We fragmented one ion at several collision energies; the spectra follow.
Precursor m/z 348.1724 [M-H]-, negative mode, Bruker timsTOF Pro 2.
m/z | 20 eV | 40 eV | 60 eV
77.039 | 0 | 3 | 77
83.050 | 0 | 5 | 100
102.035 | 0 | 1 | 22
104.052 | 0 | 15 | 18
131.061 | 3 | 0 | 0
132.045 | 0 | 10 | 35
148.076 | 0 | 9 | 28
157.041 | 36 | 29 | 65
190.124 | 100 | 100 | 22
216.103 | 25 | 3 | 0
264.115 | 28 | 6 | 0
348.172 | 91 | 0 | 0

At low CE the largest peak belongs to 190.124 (C12H16NO-); by high CE, 83.050 (C5H7O-) is largest.
{"formula": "C21H23N3O2", "smiles": "CC(C)CC(=O)NC(C(=O)Nc1ccc(CC#N)cc1)c1ccccc1"}
